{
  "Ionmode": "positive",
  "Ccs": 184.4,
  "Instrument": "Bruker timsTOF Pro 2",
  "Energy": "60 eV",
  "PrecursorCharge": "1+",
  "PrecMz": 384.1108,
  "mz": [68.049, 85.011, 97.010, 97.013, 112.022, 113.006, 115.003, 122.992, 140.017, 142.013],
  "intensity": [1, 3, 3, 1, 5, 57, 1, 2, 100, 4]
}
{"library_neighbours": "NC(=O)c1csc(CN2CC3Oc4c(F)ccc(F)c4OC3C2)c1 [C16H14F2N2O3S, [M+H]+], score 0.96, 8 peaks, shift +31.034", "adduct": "[M+Na]+", "candidate_formulas": "C16H19N5O3S (+2.0 ppm), C13H17F6N3O2 (-2.5 ppm), C14H21F5NO2P (-4.0 ppm), C16H22ClF2N3S (+6.9 ppm); 88 CHNOPSFCl formulas within 10 ppm", "formula": "C16H19N5O3S", "fragments": "140.017 C6H6NOS+, 113.006 C5H5OS+, 112.022 C5H6NS+", "rdbe": "10", "smiles": "NC(=O)c1csc(CN2CCCC2c2nc(C(=O)NC3CC3)no2)c1"}
